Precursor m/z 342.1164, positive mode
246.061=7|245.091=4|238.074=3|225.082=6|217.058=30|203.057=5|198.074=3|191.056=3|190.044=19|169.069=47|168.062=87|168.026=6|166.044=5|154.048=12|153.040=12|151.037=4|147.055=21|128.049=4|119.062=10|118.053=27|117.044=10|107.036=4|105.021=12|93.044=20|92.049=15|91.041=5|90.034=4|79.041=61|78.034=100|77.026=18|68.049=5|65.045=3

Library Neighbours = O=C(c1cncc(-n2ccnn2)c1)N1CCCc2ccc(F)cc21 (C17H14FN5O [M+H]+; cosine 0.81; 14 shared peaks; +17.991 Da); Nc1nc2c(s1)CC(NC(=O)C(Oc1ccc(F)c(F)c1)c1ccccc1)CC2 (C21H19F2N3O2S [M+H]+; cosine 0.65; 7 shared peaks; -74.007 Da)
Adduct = [M+H]+
Formula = C17H13F2N5O
Smiles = O=C(c1cncc(-n2ccnn2)c1)N1CCCc2cc(F)c(F)cc21
Instrument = Bruker timsTOF Pro 2
Collision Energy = 60 eV
Ccs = 179.0
